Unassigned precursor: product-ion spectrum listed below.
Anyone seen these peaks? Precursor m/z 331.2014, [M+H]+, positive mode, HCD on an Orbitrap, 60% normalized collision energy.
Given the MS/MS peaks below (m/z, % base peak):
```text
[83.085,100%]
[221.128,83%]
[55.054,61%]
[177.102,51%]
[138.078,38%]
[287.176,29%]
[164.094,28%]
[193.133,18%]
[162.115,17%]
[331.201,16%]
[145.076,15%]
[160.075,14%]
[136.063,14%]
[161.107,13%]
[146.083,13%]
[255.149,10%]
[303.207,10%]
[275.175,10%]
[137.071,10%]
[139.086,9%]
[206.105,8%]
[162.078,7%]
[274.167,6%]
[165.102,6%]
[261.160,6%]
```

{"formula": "C19H26N2O3", "smiles": "COc1cc(NC(=O)C2CCCCC2)ccc1N1CCCCC1=O"}
